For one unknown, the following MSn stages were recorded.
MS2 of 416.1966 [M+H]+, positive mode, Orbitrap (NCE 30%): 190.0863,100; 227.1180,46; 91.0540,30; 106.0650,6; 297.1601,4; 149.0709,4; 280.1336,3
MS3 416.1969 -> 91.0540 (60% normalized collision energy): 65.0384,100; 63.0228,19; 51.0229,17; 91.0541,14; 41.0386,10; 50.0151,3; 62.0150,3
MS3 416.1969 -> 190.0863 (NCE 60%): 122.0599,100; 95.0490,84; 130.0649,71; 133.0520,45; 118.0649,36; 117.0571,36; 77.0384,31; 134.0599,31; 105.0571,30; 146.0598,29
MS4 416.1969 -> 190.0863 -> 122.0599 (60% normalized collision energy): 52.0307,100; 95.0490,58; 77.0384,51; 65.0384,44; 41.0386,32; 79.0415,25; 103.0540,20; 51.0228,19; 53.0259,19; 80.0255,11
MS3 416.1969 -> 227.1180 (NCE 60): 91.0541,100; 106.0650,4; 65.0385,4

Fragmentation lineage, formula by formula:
C25H26N3O3+ -(C18H19N3O3)-> C7H7+
C25H26N3O3+ -(C14H14N2O)-> C11H12NO2+ -(C4H4O)-> C7H8NO+
C25H26N3O3+ -(C11H11NO2)-> C14H15N2O+
Formula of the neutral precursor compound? C25H25N3O3
Elucidated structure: c1cccc(N(Cc2ccccc2)C(=O)NC2CC(=O)N(c3ccc(OC)cc3)C2)c1
